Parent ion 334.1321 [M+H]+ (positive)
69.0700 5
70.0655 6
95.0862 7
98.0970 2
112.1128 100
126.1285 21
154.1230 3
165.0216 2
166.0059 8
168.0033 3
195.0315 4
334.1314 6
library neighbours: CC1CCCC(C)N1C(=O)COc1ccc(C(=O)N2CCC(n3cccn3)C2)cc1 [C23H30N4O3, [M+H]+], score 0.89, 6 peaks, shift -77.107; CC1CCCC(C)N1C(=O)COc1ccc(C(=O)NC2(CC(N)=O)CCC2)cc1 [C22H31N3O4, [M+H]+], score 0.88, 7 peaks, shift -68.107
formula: C17H20ClN3O2
precursor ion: C17H21ClN3O2+
fragments: 195.0315 C9H8ClN2O+, 126.1285 C8H16N+, 112.1128 C7H14N+, 95.0862 C7H11+, 70.0655 C4H8N+, 69.0700 C5H9+
groups: amide, benzene ring, piperidine, pyrimidine, aryl chloride
smiles: CC1CCCC(C)N1C(=O)Cn1cnc2ccc(Cl)cc2c1=O
instrument: Bruker timsTOF Pro 2
collision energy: 40 eV
ccs: 181.4
